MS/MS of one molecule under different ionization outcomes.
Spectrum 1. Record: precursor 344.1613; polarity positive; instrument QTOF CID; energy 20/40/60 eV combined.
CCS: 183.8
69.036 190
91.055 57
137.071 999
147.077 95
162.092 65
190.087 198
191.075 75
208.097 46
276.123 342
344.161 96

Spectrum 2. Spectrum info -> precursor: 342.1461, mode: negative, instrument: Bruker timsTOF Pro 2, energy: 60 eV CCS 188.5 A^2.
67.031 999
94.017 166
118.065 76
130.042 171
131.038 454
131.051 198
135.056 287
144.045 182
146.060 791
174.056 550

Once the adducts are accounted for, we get 343.1540 from 344.1613 as [M+H]+, 343.1534 from 342.1461 as [M-H]-.
What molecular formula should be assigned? C18H21N3O4. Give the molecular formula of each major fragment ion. from the [M+H]+ precursor, 276.123 C15H18NO4+; 190.087 C11H12NO2+; 162.092 C10H12NO+; 137.071 C7H9N2O+; 91.055 C7H7+. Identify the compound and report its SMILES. COc1ccc(C(=O)O)c2c1CN(C(=O)CC(C)n1cccn1)CC2.
